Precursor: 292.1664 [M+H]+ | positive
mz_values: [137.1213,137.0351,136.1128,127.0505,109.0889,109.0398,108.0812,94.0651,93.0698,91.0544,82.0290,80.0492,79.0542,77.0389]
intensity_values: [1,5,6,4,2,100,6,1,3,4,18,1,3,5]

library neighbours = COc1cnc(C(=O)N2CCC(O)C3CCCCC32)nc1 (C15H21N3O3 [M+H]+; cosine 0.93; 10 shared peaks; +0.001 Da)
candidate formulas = C13H26NO4P (-2.8 ppm), C15H21N3O3 (+2.9 ppm), C9H22N7O2P (+6.4 ppm), C8H18FN9O2 (+8.2 ppm); 15 CHNOPSFCl formulas within 10 ppm
formula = C15H21N3O3
fragments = 109.0398 C5H5N2O+, 108.0812 C7H10N+, 82.0290 C4H4NO+
smiles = COc1cnc(C(=O)N2CCC3(O)CCCCC3C2)nc1
instrument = Bruker timsTOF Pro 2
collision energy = 60 eV
ccs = 165.7
